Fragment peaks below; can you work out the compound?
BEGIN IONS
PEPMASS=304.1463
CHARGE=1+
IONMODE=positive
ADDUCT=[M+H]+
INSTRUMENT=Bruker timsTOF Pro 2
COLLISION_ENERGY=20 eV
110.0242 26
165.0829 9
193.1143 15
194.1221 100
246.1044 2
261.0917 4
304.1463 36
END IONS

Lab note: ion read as [M+H]+, so M = 304.1463 - 1.0073 = 303.1390 Da.
Only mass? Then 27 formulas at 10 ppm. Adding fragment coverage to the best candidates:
C13H19F2N3O3 -1.4 ppm, 96%
C8H20ClF2N7O +1.4 ppm, 98%
C16H18FN3O2 +2.4 ppm, 100%
C13H22FN3O2S -8.8 ppm, 96%
Fragment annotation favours C16H18FN3O2, with a +2.4 ppm error and RDBE of 9.
Fragment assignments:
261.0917 C13H12FN3O2+, loss of C3H7
194.1221 C11H15FN2+, loss of C5H4NO2
193.1143 C11H14FN2+, loss of C5H5NO2
165.0829 C9H10FN2+, loss of C7H9NO2
110.0242 C5H4NO2+, loss of C11H15FN2
Substructures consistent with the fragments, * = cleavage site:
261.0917 *N1CCN(C(=O)c2ncoc2C)c2cc(F)ccc21
194.1221 *N1CCN(CCC)c2ccc(F)cc21
193.1143 *N1CCN(CCC)c2ccc(F)cc21
165.0829 *CN1CCN(*)c2cc(F)ccc21
Result: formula C16H18FN3O2, SMILES CCCN1CCN(C(=O)c2ncoc2C)c2cc(F)ccc21
